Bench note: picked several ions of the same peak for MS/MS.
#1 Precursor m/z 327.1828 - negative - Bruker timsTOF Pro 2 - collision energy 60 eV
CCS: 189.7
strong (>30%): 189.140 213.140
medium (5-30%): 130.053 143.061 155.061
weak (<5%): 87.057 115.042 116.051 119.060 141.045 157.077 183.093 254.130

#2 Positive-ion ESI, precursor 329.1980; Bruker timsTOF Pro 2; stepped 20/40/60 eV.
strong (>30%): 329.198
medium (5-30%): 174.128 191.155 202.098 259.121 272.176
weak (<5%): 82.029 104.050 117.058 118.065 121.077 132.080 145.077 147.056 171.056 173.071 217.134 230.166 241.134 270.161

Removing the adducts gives 328.1901 from 327.1828 as [M-H]-; 328.1907 from 329.1980 as [M+H]+.
formula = C18H24N4O2
fragments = from the [M-H]- precursor, 189.140 C12H17N2-, 130.053 C8H6N2-
smiles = CC1CCN(c2cccc(Nc3cc(=O)n(C)c(=O)n3C)c2)CC1
name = 1,3-dimethyl-6-{[3-(4-methylpiperidin-1-yl)phenyl]amino}-1,2,3,4-tetrahydropyrimidine-2,4-dione
